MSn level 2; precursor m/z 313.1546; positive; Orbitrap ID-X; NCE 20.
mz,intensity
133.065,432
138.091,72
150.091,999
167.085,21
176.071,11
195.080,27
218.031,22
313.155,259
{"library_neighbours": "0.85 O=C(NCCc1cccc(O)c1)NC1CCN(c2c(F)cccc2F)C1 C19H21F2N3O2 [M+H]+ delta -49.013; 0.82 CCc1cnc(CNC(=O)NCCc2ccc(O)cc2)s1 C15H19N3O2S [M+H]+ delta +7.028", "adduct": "[M+H-H2O]+", "candidate_formulas": "C18H22N2O4 (-0.2 ppm), C18H28ClFS (-1.6 ppm), C12H23N6O3P (+2.9 ppm), C15H23FN2O5 (-3.7 ppm); 23 CHNOPSFCl formulas within 5 ppm", "formula": "C18H22N2O4", "precursor_ion": "C18H21N2O3+", "fragments": "150.091 C9H12NO+; 138.091 C8H12NO+; 133.065 C9H9O+", "smiles": "CCOc1ccc(NC(=O)NCC2(O)CCCc3occc32)cc1"}
